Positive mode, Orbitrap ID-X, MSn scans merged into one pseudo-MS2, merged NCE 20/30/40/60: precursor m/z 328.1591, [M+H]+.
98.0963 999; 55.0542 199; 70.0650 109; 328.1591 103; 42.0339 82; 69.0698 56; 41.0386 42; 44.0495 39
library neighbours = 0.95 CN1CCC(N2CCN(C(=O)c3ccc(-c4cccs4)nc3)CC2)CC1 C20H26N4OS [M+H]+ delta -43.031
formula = C17H21N5S
smiles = c1ccc(CCc2nn3c(CN4CCCCC4)nnc3s2)cc1
